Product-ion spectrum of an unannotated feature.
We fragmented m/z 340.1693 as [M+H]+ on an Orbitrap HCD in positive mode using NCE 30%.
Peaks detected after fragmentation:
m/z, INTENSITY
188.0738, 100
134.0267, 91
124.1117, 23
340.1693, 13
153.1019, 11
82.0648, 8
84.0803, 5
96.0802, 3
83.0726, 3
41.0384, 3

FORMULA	C16H25N3O3S
SMILES	CC(C)(C)c1ccc(OCC2CCN(S(=O)(=O)C3CC3)C2)nn1
